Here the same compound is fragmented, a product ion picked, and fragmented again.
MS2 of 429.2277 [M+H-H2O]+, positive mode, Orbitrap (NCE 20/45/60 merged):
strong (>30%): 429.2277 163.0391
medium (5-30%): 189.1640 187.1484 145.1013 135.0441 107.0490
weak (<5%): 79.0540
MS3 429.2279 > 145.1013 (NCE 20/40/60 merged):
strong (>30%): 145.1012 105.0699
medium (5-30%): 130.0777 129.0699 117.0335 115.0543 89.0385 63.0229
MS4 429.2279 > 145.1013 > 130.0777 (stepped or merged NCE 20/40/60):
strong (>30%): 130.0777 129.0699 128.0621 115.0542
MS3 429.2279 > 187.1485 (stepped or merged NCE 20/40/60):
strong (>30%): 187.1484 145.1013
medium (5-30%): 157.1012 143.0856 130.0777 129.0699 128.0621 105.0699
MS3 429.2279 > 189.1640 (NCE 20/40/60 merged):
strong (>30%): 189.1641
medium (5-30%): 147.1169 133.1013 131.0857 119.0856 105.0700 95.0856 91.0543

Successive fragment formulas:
C25H33O6+ -(C14H20O6)-> C11H13+ -(CH3)-> C10H10+
C25H33O6+ -(C11H14O6)-> C14H19+
C25H33O6+ -(C11H12O6)-> C14H21+
{"formula": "C25H34O7", "smiles": "CC(=O)OC1C(O)CC2(C)C(CCC(C)C23Cc2c(O)cc(CO)c(C=O)c2O3)C1(C)C"}
